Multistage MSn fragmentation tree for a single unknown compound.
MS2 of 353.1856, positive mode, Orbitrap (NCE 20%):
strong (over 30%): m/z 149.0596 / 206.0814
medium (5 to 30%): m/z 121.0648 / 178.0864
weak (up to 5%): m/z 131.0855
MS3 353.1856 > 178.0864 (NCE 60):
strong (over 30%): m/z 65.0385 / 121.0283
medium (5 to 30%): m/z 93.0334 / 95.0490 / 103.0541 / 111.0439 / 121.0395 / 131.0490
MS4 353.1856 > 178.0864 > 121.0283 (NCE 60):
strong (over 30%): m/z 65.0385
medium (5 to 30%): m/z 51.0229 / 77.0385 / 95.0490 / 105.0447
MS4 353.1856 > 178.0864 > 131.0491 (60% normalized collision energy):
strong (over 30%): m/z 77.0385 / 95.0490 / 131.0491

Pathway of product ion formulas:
C21H25N2O3+ -(C11H13NO)-> C10H12NO2+ -(C3H7N)-> C7H5O2+
C21H25N2O3+ -(C11H13NO)-> C10H12NO2+ -(CH5NO)-> C9H7O+
{"adduct": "[M+H]+", "formula": "C21H24N2O3", "smiles": "CCOc1ccccc1C(=O)NCC(=O)NC1CC(c2ccccc2)C1"}
